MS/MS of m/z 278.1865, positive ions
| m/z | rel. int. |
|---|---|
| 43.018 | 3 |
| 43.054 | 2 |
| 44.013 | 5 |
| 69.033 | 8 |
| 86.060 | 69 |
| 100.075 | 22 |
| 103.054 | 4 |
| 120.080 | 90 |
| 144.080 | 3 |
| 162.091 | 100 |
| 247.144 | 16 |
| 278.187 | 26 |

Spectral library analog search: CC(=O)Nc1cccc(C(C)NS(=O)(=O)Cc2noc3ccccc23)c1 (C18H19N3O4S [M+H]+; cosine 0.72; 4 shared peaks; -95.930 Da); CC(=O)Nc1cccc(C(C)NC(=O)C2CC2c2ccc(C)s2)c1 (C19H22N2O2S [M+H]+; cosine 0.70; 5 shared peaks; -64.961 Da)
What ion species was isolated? [M+H]+
Empirical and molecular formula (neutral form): C15H23N3O2
Formula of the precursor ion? C15H24N3O2+
Label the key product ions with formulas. 162.091 C10H12NO+; 120.080 C8H10N+; 86.060 C4H8NO+
Structure, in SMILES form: CNCCCC(=O)NC(C)c1cccc(NC(C)=O)c1
Instrument: Orbitrap ID-X
Energy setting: NCE 20/30/60 merged
